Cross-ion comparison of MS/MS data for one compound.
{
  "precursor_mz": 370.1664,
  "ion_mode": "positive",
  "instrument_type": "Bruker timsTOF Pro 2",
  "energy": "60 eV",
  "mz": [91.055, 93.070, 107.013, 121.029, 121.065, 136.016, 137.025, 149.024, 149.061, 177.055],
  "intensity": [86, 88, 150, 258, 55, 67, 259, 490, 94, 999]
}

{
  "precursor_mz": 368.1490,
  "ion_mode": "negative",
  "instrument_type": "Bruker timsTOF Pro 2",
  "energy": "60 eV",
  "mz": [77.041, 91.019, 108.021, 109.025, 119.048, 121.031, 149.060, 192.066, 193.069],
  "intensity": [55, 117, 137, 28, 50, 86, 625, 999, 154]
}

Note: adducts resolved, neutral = 369.1591 from 370.1664 as [M+H]+, 369.1563 from 368.1490 as [M-H]-.
1. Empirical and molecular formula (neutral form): C21H23NO5
2. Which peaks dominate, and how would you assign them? from the [M+H]+ precursor, 177.055 C10H9O3+, 149.024 C8H5O3+, 137.025 C7H5O3+, 121.029 C7H5O2+, 107.013 C6H3O2+
3. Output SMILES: CCC(CNC(=O)c1ccc2c(c1)OCCCO2)(C(=O)O)c1ccccc1
